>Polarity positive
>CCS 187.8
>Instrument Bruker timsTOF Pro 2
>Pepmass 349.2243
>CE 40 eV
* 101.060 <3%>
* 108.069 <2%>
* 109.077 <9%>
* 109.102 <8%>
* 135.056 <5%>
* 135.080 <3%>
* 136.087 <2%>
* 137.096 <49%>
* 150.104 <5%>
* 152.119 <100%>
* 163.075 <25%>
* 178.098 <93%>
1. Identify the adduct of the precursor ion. [M+H]+
2. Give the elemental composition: C18H28N4O3
3. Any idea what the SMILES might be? Cc1ccc(NC(=O)NC(C)C2CC(C(=O)O)C2(C)C)c(N(C)C)n1
